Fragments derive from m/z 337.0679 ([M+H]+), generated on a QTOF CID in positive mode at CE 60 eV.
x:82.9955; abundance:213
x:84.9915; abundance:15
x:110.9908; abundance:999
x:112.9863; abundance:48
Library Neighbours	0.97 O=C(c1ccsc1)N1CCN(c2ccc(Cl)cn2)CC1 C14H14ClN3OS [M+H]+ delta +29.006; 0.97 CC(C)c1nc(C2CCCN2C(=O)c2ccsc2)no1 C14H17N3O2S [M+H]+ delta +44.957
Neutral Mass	336.0602
Candidate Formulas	C15H16N2O3S2 (+1.2 ppm), C15H11ClF2N4O (+5.0 ppm), C11H16ClF3O6 (+5.6 ppm), C13H13FN6S2 (-6.2 ppm), C11H14ClFN4O5 (-9.1 ppm); 113 CHNOPSFCl formulas within 10 ppm
Formula	C15H16N2O3S2
Precursor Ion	C15H17N2O3S2+
Smiles	c1cscc1C(=O)N1CCC(c2nc(C)c(C(=O)O)s2)CC1
